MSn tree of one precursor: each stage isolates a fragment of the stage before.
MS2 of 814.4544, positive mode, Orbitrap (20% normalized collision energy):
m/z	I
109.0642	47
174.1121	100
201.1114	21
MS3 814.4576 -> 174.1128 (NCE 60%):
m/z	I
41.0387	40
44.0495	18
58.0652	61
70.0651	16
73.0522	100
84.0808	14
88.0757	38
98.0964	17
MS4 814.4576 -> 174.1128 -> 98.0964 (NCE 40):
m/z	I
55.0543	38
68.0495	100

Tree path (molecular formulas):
C41H68NO15+ -(C33H52O12)-> C8H16NO3+ -(C2H4O3)-> C6H12N+
Adduct: [M+H]+
Formula: C41H67NO15
Class: Organooxygen compounds / Carbohydrates and carbohydrate conjugates
Np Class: Polyketides > Macrolides > Erythromycins
Smiles: CCC(=O)OC1CC(=O)OC(C)CC=CC=CC(O)C(C)CC(CC=O)C(OC2OC(C)C(OC3CC(C)(O)C(OC(=O)CC)C(C)O3)C(N(C)C)C2O)C1OC
Name: Midecamycin
